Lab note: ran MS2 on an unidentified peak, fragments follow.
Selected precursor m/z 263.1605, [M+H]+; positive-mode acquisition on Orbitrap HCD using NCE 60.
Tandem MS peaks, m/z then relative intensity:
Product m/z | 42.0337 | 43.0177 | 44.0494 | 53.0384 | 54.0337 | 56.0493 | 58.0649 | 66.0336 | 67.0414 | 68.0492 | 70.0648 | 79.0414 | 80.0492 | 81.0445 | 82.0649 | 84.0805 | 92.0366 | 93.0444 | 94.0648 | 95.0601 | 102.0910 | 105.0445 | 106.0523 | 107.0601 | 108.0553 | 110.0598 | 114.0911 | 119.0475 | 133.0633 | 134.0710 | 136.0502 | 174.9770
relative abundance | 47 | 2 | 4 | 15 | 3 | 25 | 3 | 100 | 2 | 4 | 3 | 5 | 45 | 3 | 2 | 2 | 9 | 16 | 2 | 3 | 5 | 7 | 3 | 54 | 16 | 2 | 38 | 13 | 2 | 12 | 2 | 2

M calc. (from [M+H]+): 263.1605 - 1.0073 = 262.1532 Da
How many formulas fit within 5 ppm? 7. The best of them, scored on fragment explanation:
C11H22N2O5 +1.3 ppm, 35%
C12H26N2S2 -2.0 ppm, 25%
C12H18N6O -3.8 ppm, 100%
C14H21F3O -4.7 ppm, 4%
Peak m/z 108.0553 is consistent with C5H6N3+, a subformula of C12H18N6O but not of C11H22N2O5.
In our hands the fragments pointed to C12H18N6O: -3.8 ppm, RDBE 7.
Fragments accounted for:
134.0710 C7H8N3+, loss of C5H11N3O
119.0475 C6H5N3+, loss of C6H14N3O
114.0911 C6H12NO+, loss of C6H7N5
108.0553 C5H6N3+, loss of C7H13N3O
80.0492 C5H6N+, loss of C7H13N5O
66.0336 C4H4N+, loss of C8H15N5O
56.0493 C3H6N+, loss of C9H13N5O
53.0384 C4H5+, loss of C8H14N6O
42.0337 C2H4N+, loss of C10H15N5O
Pieces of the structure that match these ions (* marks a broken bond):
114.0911 *CN1CCOCC1C
Output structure C(c1cn(-c2cnn(C)c2)nn1)N1CCOCC1C, formula C12H18N6O.
